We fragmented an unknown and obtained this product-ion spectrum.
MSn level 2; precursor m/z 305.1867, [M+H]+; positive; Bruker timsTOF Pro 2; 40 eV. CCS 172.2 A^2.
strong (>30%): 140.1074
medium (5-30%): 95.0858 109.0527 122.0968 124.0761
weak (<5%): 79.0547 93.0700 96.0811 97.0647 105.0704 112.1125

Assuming [M+H]+, what neutral mass results? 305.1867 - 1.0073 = 304.1794 Da.
Candidate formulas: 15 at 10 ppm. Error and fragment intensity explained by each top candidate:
C10H24N8OS +0.1 ppm, 99%
C17H24N2O3 +2.4 ppm, 99%
C11H25N6O2P +5.8 ppm, 99%
C10H21FN8O2 +7.5 ppm, 99%
Tied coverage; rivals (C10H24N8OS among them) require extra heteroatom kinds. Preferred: C17H24N2O3, +2.4 ppm, RDBE 7.
Fragment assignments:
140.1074 C8H14NO+, loss of C9H11NO2
124.0761 C7H10NO+, loss of C10H15NO2
122.0968 C8H12N+, loss of C9H13NO3
109.0527 C6H7NO+, loss of C11H18NO2
95.0858 C7H11+, loss of C10H14N2O3
Hence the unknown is COc1ccccc1NC(=O)CCC1CCN(C(C)=O)CC1, corresponding to C17H24N2O3.
